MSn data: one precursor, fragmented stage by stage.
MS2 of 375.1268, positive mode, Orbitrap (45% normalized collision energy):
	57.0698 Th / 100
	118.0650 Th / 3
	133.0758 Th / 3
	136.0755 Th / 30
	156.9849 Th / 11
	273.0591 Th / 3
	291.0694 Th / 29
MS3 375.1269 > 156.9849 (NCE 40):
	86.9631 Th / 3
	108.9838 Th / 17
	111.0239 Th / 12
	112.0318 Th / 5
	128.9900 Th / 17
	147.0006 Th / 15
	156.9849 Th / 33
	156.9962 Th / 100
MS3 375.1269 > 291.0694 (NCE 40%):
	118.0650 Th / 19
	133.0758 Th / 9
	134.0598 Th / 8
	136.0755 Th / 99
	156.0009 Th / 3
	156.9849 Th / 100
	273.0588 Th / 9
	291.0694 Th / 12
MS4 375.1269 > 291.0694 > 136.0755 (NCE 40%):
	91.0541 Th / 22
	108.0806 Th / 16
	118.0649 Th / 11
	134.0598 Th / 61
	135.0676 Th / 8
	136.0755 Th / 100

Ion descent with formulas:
C20H21ClFN2O2+ -(C13H18N2O)-> C7H3ClFO+
C20H21ClFN2O2+ -(C5H8O)-> C15H13ClFN2O+
adduct: [M+H]+
formula: C20H20ClFN2O2
smiles: CC(C)(C)C(=O)N1CCc2ccc(NC(=O)c3ccc(F)cc3Cl)cc21
